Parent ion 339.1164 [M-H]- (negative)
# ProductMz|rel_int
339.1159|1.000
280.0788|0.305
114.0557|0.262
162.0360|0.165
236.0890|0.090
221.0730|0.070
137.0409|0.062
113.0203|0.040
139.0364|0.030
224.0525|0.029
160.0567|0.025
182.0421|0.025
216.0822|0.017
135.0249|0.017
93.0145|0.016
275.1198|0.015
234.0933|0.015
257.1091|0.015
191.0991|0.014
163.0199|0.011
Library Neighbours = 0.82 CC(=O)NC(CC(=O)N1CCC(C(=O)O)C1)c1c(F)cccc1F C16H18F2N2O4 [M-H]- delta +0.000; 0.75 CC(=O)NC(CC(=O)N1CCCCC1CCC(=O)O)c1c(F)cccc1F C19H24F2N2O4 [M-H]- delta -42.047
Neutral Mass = 340.1235
Formula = C16H18F2N2O4
Fragments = 280.0788 C14H12F2NO3-, 236.0890 C13H12F2NO-, 221.0730 C11H10FN2O2-, 162.0360 C9H5FNO-, 139.0364 C8H5F2-, 114.0557 C5H8NO2-, 113.0203 C6H3F2-
Smiles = CC(=O)NC(CC(=O)N1CCC(C(=O)O)C1)c1ccc(F)cc1F
Instrument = Bruker timsTOF Pro 2
Collision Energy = 20/40/60 eV combined
Ccs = 174.5
